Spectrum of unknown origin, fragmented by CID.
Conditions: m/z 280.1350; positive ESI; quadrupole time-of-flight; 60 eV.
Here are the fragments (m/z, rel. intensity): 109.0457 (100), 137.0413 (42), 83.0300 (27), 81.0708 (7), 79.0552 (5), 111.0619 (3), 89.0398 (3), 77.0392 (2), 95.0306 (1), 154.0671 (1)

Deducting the [M+H]+ adduct from the precursor gives 280.1350 - 1.0073 = 279.1277 Da.
Of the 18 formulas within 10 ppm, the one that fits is C15H18FNO3 (+2.3 ppm, RDBE 7).
The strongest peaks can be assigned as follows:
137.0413 C8H6FO+, loss of C7H13NO2
109.0457 C7H6F+, loss of C8H13NO3; fluorobenzyl
81.0708 C6H9+, loss of C9H10FNO3
In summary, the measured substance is C(=O)(O)C1CCC(NC(=O)c2cc(C)ccc2F)CC1, of composition C15H18FNO3.
